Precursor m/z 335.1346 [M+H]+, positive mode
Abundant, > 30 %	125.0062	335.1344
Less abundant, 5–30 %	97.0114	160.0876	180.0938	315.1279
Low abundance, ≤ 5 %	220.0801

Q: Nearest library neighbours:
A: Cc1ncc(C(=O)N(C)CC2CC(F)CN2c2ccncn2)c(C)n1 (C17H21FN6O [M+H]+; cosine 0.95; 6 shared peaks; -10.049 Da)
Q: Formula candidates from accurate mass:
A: C11H22F3N2O4P (+1.2 ppm), C16H19FN4OS (+2.9 ppm), C13H23N2O6P (-6.1 ppm), C11H19F5N4S (+6.8 ppm); 62 CHNOPSFCl formulas within 10 ppm
Q: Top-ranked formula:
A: C16H19FN4OS
Q: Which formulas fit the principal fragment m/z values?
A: 315.1279 C16H19N4OS+; 220.0801 C12H14NOS+; 180.0938 C9H11FN3+; 125.0062 C6H5OS+
Q: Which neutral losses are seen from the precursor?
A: FH (hydrogen fluoride) to 315.1279
Q: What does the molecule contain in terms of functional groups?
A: amide, pyrrolidine, thiophene
Q: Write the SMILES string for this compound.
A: Cc1cscc1C(=O)N(C)CC1CC(F)CN1c1cccnn1
Q: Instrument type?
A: Bruker timsTOF Pro 2
Q: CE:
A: stepped 20/40/60 eV
Q: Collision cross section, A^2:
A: 176.3
